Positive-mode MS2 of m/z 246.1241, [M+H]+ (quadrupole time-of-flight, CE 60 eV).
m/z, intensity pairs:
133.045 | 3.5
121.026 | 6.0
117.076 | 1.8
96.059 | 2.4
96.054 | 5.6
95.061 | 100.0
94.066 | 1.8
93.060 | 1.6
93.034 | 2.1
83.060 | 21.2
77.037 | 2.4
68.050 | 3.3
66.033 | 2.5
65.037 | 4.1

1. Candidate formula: C13H15N3O2
2. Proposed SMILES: CN(Cc1cnn(C)c1)C(=O)c1ccccc1O
